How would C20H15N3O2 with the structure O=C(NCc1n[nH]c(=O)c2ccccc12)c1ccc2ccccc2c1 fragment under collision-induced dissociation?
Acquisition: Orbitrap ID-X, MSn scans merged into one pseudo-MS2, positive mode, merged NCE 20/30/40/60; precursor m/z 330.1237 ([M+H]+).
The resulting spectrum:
- abundant (> 30 %): 145.065,155.049,155.060,330.124
- less abundant (5–30 %): 77.038,95.049,123.044,126.046,127.054
- low abundance (≤ 5 %): 105.045,115.054,117.070
